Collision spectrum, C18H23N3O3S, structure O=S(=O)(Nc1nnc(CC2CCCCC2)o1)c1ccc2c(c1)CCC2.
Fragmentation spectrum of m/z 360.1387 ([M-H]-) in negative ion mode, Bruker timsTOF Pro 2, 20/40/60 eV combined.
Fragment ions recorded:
- +++, above 30% of base peak: 181.0334 221.0392 360.1392
- +, below 5%: 63.9632 103.9688 117.0709 157.0772 179.1066
CCS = 190.9
